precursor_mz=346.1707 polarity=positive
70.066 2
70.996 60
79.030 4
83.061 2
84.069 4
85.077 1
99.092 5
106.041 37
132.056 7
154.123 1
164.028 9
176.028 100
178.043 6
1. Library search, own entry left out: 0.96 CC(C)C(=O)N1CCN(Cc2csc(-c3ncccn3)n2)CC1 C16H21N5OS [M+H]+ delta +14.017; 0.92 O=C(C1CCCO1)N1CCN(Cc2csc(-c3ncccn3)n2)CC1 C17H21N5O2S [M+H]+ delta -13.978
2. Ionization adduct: [M+H]+
3. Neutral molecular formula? C17H23N5OS
4. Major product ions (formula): 178.043 C8H8N3S+, 176.028 C8H6N3S+, 164.028 C7H6N3S+, 99.092 C5H11N2+, 84.069 C4H8N2+, 79.030 C4H3N2+
5. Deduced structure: CC(C)CC(=O)N1CCN(Cc2csc(-c3ncccn3)n2)CC1
6. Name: 3-methyl-1-(4-{[2-(pyrimidin-2-yl)-1,3-thiazol-4-yl]methyl}piperazin-1-yl)butan-1-one
7. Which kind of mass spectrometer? Bruker timsTOF Pro 2
8. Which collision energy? 60 eV
9. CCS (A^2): 189.7
